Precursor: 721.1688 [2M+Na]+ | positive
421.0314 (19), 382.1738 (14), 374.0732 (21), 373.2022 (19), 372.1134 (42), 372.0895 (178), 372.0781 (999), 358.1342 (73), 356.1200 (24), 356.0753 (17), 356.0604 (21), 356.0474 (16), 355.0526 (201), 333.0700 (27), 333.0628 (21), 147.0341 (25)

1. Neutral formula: C16H16FN3O3S
2. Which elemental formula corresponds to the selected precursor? C32H32F2N6NaO6S2+
3. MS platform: Bruker timsTOF Pro 2
4. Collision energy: 20/40/60 eV combined
5. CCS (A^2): 244.8
